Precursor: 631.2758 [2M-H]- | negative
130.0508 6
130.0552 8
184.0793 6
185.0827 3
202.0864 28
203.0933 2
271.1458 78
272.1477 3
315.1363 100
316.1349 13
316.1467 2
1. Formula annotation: C17H20N2O4
2. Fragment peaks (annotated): 315.1363 C17H19N2O4-; 271.1458 C16H19N2O2-; 130.0508 C5H8NO3-
3. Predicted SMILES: c12ccccc1[nH]cc2CCCC(=O)N1CCOCC1C(=O)O
4. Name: 4-[4-(1H-indol-3-yl)butanoyl]morpholine-3-carboxylic acid
5. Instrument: Bruker timsTOF Pro 2
6. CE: 40 eV
7. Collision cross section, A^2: 242.6
